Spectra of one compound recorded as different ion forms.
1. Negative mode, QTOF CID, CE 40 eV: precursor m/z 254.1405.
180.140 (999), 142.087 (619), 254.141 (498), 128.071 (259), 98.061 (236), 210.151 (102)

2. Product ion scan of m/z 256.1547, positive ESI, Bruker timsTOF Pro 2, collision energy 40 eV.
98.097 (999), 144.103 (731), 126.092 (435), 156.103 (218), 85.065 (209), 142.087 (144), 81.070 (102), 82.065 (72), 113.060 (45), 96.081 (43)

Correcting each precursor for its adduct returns 255.1478 from 254.1405 as [M-H]-, 255.1474 from 256.1547 as [M+H]+.
- Proposed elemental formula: C13H21NO4
- Major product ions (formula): from the [M-H]- precursor, 210.151 C12H20NO2-, 180.140 C11H18NO-, 142.087 C7H12NO2-, 128.071 C6H10NO2-, 98.061 C5H8NO-
- Annotation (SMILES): CC1(C(=O)O)CCN(C(=O)C2CCCOC2)CC1
